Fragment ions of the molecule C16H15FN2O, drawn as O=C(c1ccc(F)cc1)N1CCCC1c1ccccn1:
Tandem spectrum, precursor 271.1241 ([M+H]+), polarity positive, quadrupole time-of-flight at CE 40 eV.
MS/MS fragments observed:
Peak m/z  Abund  ion
123.025  100  C7H4FO+
95.030  35  C6H4F+
132.081  14  C9H10N+
117.058  14
75.024  3
130.066  3
74.016  2
Ion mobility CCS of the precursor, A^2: 160.4
